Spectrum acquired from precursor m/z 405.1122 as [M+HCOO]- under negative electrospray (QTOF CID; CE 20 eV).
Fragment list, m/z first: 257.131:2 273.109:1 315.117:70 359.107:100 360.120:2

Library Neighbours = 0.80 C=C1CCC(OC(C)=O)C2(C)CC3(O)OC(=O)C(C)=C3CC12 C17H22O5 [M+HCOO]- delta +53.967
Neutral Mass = 360.1144
Formula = C18H20N2O4S
Fragments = 359.107 C18H19N2O4S-, 315.117 C17H19N2O2S-
Smiles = O=C(NCc1cccc(-c2nc(C(=O)O)cs2)c1)C1(O)CCCCC1
